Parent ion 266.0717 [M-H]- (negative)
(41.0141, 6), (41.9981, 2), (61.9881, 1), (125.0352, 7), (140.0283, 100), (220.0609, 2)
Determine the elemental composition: C10H13N5O2S. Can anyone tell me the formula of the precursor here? C10H12N5O2S-. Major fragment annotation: 140.0283 C5H6N3S-; 125.0352 C5H5N2O2-; 41.0141 CHN2-. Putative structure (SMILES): O=C(Nc1nc(C2CC2)ns1)NC1CCNC1=O. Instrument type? Orbitrap ID-X. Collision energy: 30% (normalized).
